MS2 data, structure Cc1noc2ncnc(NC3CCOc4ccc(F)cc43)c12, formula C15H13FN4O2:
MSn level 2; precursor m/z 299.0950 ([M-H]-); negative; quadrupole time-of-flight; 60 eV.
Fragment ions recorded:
149.048, 7
148.039, 8
147.031, 13
136.020, 100
111.025, 5
108.025, 13
106.041, 26
88.018, 11
